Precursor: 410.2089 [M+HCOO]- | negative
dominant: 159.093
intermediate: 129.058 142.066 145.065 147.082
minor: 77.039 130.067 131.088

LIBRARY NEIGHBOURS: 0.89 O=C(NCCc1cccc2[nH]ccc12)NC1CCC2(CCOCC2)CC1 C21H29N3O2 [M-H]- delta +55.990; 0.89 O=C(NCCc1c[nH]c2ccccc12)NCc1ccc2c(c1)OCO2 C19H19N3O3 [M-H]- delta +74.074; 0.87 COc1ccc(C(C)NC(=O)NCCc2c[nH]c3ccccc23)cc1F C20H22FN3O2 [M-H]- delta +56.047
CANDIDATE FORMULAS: C22H27N3O2 (+1.0 ppm), C20H32NO3P (-3.5 ppm), C15H32FN5S2 (+6.5 ppm); 33 CHNOPSFCl formulas within 10 ppm
FORMULA: C22H27N3O2
FRAGMENTS: 159.093 C10H11N2-; 147.082 C10H11O-; 145.065 C10H9O-; 142.066 C10H8N-; 129.058 C9H7N-
SMILES: CC(CO)(CNC(=O)NCCc1c[nH]c2ccccc12)Cc1ccccc1
INSTRUMENT: Bruker timsTOF Pro 2
COLLISION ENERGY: 60 eV
CCS: 201.6
